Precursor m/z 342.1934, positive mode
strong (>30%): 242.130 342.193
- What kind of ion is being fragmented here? [M+H]+
- Predicted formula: C18H23N5O2
- Can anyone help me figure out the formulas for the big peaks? 242.130 C14H16N3O+
- Any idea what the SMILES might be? c1cc(C)ccc1-n1ncc(NC(=O)N2CCNC(=O)C2)c1CCC
- MS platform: Bruker timsTOF Pro 2
- Collision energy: 20 eV
- CCS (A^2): 188.5
